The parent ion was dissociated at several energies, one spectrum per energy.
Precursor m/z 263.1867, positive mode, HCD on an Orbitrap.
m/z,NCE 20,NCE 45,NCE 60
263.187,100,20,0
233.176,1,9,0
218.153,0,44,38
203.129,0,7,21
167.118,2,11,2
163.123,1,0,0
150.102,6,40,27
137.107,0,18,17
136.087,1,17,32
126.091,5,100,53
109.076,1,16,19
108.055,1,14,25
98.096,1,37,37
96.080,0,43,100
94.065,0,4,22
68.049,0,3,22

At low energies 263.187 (C14H23N4O+) dominates the spectrum; 96.080 (C6H10N+) does so at high energies.
adduct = [M+H]+
fragments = 203.129 C11H15N4+; 167.118 C9H15N2O+; 150.102 C8H12N3+; 137.107 C8H13N2+; 136.087 C7H10N3+; 126.091 C7H12NO+; 109.076 C6H9N2+; 108.055 C5H6N3+
formula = C14H22N4O
smiles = n1cc(N2C(C)CN(C3COC3)CC2C)ccc1N
